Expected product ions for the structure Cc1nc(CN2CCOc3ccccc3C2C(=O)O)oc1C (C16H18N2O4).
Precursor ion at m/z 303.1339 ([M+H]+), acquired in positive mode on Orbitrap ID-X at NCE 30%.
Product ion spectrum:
110.0596	100	C6H8NO+
148.0753	16	C9H10NO+
178.0861	4	C10H12NO2+
194.0809	7	C10H12NO3+
206.0809	6	C11H12NO3+
257.1283	8	C15H17N2O2+
